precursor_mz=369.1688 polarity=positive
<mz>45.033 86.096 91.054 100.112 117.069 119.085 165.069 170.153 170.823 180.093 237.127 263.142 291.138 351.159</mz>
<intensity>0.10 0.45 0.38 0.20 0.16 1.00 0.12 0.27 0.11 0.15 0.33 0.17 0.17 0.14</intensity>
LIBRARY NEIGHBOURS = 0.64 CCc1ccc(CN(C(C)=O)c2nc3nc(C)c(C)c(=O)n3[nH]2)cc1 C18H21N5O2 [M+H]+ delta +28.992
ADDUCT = [M+H-H2O]+
FORMULA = C22H26O6
FRAGMENTS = 291.138 C20H19O2+; 263.142 C19H19O+; 237.127 C17H17O+; 119.085 C9H11+; 91.054 C7H7+
GROUPS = alcohol; benzene ring
SMILES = CCc1ccc(Cc2ccc3c(c2)C2(OC3)OC(CO)C(O)C(O)C2O)cc1
NAME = Tofogliflozin
INSTRUMENT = Orbitrap ID-X
COLLISION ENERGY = stepped or merged NCE 20/30/60
